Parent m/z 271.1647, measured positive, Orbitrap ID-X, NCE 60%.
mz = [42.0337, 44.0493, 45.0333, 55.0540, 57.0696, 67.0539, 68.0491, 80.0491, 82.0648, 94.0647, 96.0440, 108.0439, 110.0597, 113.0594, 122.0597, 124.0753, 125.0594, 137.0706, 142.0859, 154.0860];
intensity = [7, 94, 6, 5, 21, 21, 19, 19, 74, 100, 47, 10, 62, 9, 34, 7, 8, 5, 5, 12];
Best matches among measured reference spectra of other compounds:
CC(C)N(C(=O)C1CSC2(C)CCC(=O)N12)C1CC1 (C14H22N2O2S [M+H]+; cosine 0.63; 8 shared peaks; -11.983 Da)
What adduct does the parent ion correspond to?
[M+H]+
Which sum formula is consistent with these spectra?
C13H22N2O4
Determine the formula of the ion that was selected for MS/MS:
C13H23N2O4+
Assigned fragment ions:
94.0647 C6H8N+, 82.0648 C5H8N+, 44.0493 C2H6N+
Informative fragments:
57.0696 = butyl cation
What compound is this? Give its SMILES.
COC(=O)C1CNCC12CN(C(=O)OC(C)(C)C)C2
